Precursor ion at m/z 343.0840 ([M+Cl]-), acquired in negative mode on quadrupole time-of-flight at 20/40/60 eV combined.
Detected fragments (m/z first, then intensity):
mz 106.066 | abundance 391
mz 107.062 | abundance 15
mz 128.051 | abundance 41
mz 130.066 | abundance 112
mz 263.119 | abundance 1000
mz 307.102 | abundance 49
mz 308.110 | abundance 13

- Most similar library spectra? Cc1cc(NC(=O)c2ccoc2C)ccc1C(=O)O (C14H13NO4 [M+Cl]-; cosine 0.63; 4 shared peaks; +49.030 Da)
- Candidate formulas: C11H21FN4OS2 (+1.7 ppm), C18H16N2O3 (-4.8 ppm), C12H22Cl2N4O (-8.0 ppm); 41 CHNOPSFCl formulas within 10 ppm
- What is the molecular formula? C18H16N2O3
- Exercise: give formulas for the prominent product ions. 263.119 C17H15N2O-; 130.066 C9H8N-; 106.066 C7H8N-
- Give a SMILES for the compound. O=C(O)Cc1cccc(NC(=O)Cc2c[nH]c3ccccc23)c1
